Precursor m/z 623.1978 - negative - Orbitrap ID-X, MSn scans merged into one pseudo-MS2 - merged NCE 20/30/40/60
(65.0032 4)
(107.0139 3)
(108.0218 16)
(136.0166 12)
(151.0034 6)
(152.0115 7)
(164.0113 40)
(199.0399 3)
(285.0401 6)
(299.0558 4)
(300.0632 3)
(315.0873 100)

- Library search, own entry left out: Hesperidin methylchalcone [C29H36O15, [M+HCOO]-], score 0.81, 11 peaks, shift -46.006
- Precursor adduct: [M-H]-
- What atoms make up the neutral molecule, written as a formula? C29H36O15
- double_bond_equivalents: 12
- Identify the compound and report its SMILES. COc1ccc(C2CC(=O)c3c(O)cc(OC4OC(COC5OC(C)C(O)C(O)C5O)C(O)C(O)C4O)cc3O2)cc1OC
- Name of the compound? Methyl hesperidin
